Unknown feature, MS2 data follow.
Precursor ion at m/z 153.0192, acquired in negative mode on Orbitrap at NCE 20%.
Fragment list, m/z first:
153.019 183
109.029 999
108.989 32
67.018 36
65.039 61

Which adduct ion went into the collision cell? [M-H]-
Which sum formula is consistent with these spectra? C7H6O4
Proposed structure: Oc1cc(O)cc(C(=O)O)c1
Molecule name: 3,5-DIHYDROXYBENZOIC ACID
